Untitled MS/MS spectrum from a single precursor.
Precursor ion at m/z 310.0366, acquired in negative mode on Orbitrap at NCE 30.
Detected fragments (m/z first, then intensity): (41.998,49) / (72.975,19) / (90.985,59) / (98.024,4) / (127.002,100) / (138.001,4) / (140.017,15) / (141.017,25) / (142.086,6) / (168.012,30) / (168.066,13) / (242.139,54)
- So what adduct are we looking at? [M-H]-
- Determine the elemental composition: C14H14FNO2S2
- Give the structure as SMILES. O=C(CSc1ccc(F)cc1)NCC(O)c1ccsc1
